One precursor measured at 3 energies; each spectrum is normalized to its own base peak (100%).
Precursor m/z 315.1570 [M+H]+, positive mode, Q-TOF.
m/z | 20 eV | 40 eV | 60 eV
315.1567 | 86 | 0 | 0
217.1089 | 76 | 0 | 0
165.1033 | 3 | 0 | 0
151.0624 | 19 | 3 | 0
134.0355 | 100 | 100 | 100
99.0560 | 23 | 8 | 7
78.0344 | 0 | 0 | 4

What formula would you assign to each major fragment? 217.1089 C11H13N4O+, 151.0624 C6H7N4O+, 134.0355 C6H4N3O+, 99.0560 C4H7N2O+. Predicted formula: C15H18N6O2. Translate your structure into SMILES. C1CC(NC(=O)c2cnn(C)c2C#N)C(Oc2cnn(C)c2)C1.
